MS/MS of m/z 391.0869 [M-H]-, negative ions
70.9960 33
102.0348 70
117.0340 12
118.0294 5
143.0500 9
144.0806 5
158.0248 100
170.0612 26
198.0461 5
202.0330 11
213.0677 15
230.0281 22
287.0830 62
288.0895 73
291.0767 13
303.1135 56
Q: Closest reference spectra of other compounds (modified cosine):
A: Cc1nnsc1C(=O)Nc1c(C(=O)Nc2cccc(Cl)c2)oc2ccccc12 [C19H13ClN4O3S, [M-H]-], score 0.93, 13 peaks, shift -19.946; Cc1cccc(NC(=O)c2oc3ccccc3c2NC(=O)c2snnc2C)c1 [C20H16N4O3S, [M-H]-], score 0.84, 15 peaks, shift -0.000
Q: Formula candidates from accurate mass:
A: C20H16N4O3S (-0.3 ppm), C20H19ClF2N2S (+4.1 ppm), C15H19F6O3P (-8.7 ppm); 190 CHNOPSFCl formulas within 10 ppm
Q: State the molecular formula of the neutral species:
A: C20H16N4O3S
Q: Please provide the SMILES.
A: Cc1ccc(NC(=O)c2oc3ccccc3c2NC(=O)c2snnc2C)cc1
Q: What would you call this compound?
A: 4-methyl-N-{2-[(4-methylphenyl)carbamoyl]-1-benzofuran-3-yl}-1,2,3-thiadiazole-5-carboxamide
Q: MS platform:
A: Bruker timsTOF Pro 2
Q: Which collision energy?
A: 40 eV
Q: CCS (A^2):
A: 194.3
